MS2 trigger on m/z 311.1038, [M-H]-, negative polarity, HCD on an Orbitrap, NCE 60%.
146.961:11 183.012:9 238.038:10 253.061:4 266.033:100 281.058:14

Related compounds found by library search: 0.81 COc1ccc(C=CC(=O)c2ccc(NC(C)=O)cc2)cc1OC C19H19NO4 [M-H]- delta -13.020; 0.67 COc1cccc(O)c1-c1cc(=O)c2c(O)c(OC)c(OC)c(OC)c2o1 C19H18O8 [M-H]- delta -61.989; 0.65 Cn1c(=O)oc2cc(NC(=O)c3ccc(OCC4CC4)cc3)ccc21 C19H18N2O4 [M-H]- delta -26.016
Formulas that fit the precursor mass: C17H16N2O4 (+0.2 ppm), C15H18F2N2OS (+0.9 ppm), C14H17FN2O5 (-3.4 ppm), C20H15F3 (-4.8 ppm); 24 CHNOPSFCl formulas within 5 ppm
Write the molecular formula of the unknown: C17H16N2O4
Give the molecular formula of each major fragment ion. 281.058 C15H9N2O4-, 253.061 C14H9N2O3-
Functional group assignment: amide; methoxy; benzene ring
Write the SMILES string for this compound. COc1ccc(-c2nc3ccc(NC(C)=O)cc3o2)cc1OC
